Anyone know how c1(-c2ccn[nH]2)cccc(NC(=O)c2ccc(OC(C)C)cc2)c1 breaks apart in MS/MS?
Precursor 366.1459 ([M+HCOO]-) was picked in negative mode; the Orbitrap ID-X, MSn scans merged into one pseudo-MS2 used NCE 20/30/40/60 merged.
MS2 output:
41.9984 2 CNO-
44.9976 2
92.0268 10 C6H4O-
93.0346 2 C6H5O-
184.0515 4 C10H6N3O-
206.0849 3
219.0687 7 C15H9NO-
234.0796 3
247.0637 11
248.0716 24
276.0777 91 C16H10N3O2-
277.0854 11
320.1401 100 C19H18N3O2-
